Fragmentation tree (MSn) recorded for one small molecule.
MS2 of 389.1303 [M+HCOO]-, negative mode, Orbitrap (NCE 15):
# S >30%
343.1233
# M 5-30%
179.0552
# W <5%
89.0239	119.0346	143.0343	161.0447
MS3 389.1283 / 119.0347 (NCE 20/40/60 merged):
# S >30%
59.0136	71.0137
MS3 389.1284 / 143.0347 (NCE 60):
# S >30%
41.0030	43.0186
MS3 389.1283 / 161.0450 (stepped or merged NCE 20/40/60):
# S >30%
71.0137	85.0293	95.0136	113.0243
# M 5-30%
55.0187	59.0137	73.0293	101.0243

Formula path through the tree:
C13H25O13-, minus C9H18O9 gives C4H7O4-
C13H25O13-, minus C7H18O9 gives C6H7O4-
C13H25O13-, minus C7H16O8 gives C6H9O5-
Formula	C12H24O11
Np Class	Carbohydrates; Saccharides
Smiles	OCC(O)C(O)C(OC1OC(CO)C(O)C(O)C1O)C(O)CO
